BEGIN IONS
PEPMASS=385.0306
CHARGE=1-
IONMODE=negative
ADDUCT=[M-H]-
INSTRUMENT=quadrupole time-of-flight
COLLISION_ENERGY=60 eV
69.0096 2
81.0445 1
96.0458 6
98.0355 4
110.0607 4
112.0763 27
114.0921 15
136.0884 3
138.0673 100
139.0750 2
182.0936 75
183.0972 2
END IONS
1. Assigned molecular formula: C15H16Cl2N4O2S
2. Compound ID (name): 1-[5-(3,5-dichlorophenyl)-1,3,4-thiadiazol-2-yl]-3-methyl-3-{[(1s,3s)-3-hydroxycyclobutyl]methyl}urea
3. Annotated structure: c1(-c2cc(Cl)cc(Cl)c2)nnc(NC(=O)N(C)CC2CC(O)C2)s1
